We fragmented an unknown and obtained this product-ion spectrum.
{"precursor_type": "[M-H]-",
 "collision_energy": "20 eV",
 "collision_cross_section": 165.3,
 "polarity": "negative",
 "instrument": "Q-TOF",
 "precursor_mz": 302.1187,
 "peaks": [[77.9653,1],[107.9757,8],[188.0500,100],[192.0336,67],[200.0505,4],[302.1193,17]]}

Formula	C12H21N3O4S
Smiles	CC(C)c1nc(S(=O)(=O)NCC(C(=O)O)C(C)C)c[nH]1
